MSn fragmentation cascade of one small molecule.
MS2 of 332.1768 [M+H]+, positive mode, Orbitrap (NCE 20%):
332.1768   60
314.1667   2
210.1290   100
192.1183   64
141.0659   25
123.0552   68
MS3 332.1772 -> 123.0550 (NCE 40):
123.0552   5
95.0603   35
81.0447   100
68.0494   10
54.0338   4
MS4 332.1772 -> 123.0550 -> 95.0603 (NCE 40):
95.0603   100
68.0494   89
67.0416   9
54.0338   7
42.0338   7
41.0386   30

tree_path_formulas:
C18H23FN3O2+ -(C12H16FNO)-> C6H7N2O+ -(CO)-> C5H7N2+
Question: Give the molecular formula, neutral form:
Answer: C18H22FN3O2
Question: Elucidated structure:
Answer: O=C(CCc1cnc[nH]1)N1CCC(O)(Cc2ccccc2F)CC1
Question: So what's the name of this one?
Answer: 1-{4-[(2-fluorophenyl)methyl]-4-hydroxypiperidin-1-yl}-3-(1H-imidazol-4-yl)propan-1-one
